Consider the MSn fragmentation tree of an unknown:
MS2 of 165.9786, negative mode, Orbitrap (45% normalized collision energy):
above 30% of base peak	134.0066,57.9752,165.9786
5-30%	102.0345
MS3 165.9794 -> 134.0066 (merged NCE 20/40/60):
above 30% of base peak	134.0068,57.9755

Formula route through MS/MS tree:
C7H4NS2- -(S)-> C7H4NS-
Q: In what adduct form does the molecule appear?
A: [M-H]-
Q: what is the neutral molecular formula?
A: C7H5NS2
Q: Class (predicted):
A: Organoheterocyclic compounds > Benzothiazoles
Q: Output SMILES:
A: Sc1nc2ccccc2s1
Q: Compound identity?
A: 2-mercaptobenzothiazole
